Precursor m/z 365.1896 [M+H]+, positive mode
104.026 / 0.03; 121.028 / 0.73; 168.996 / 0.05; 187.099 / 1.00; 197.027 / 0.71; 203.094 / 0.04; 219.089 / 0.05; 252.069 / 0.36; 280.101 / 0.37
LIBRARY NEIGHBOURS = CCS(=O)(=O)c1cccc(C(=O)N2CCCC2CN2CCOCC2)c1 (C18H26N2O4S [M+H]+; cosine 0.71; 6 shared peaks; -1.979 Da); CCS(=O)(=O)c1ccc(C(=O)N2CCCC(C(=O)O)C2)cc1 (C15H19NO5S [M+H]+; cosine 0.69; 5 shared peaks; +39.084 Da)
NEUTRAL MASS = 364.1821
FORMULA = C19H28N2O3S
NEUTRAL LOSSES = C5H11N (piperidine) to 280.101
SMILES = CCS(=O)(=O)c1ccc(C(=O)N2CCCC2CN2CCCCC2)cc1
INSTRUMENT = Orbitrap ID-X
COLLISION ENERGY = NCE 60%
